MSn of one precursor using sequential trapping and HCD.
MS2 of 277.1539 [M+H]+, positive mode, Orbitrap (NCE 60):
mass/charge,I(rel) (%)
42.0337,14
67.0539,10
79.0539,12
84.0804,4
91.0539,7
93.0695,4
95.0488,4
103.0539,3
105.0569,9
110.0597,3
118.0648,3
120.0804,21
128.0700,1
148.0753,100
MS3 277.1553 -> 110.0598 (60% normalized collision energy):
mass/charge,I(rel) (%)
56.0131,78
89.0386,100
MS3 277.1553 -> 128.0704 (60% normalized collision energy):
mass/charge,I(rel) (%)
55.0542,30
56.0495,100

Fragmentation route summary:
C15H21N2O3+ -(C9H13NO2)-> C6H8NO+
C15H21N2O3+ -(C9H11NO)-> C6H10NO2+
Question: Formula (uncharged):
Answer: C15H20N2O3
Question: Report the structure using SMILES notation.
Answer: CN(C)c1ccc(C(=O)N2CCC(C(=O)O)CC2)cc1
